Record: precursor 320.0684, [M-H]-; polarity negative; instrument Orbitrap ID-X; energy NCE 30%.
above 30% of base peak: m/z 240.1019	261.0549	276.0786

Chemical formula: C16H16ClNO4
What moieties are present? carboxylic acid, ester, benzene ring, aryl chloride
Translate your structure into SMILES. CCOC(=O)c1cc(-c2cc(Cl)ccc2C(=O)O)n(C)c1C
Name: 4-Chloro-2-(4-(ethoxycarbonyl)-1,5-dimethyl-1H-pyrrol-2-yl)benzoic acid
